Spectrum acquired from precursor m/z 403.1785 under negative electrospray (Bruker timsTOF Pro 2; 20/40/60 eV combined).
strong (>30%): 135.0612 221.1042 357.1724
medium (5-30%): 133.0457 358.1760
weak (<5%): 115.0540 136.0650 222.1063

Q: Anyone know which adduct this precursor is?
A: [M+HCOO]-
Q: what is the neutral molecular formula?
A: C19H23FN4O2
Q: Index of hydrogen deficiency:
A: 10
Q: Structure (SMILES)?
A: Cn1cnnc1C1CC(O)C(CNC(=O)CC=Cc2cccc(F)c2)C1
Q: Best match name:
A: 4-(3-fluorophenyl)-N-{[(1R,2R,4S)-2-hydroxy-4-(4-methyl-4H-1,2,4-triazol-3-yl)cyclopentyl]methyl}but-3-enamide
